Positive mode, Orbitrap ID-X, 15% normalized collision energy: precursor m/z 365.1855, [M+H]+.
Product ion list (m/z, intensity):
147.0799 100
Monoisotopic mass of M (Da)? 364.1787. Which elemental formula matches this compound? C22H24N2O3. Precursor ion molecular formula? C22H25N2O3+. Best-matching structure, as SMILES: COC(=O)C(Cc1c[nH]c2ccccc12)NC(=O)c1c(C)cc(C)cc1C.
